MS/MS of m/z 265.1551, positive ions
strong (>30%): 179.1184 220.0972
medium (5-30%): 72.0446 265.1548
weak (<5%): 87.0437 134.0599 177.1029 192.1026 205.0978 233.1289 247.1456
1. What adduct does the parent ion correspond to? [M+H]+
2. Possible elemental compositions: C7H20N8OS (-1.0 ppm), C14H20N2O3 (+1.6 ppm), C12H25O4P (-4.6 ppm), C9H21ClN6O (+4.9 ppm), C8H21N6O2P (+5.5 ppm); 12 CHNOPSFCl formulas within 10 ppm
3. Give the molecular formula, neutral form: C14H20N2O3
4. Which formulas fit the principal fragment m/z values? 233.1289 C13H17N2O2+; 220.0972 C12H14NO3+; 179.1184 C10H15N2O+; 134.0599 C8H8NO+; 72.0446 C3H6NO+
5. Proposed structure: COCCC(=O)Nc1ccc(C)c(C(=O)N(C)C)c1
6. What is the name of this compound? 5-(3-methoxypropanamido)-N,N,2-trimethylbenzamide
7. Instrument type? Bruker timsTOF Pro 2
8. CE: 20 eV
9. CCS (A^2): 165.4
